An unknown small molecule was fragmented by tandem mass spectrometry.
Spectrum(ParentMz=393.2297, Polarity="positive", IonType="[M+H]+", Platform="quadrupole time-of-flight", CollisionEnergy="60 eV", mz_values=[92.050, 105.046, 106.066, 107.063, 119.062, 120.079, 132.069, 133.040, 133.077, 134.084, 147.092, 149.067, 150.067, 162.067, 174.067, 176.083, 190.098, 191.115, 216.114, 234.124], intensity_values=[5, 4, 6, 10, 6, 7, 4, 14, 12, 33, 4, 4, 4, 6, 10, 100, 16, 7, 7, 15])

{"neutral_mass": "392.2212", "precursor_ion": "C23H29N4O2+", "fragments": "234.124 C12H16N3O2+, 190.098 C10H12N3O+, 176.083 C9H10N3O+, 134.084 C8H10N2+, 133.040 C7H5N2O+", "formula": "C23H28N4O2", "rdbe": "12", "groups": "aniline nitrogen, urea, benzene ring, pyridine, morpholine", "smiles": "CC1CN(c2ccc(CNC(=O)N3CC=C(c4ccccc4)CC3)cn2)CCO1"}
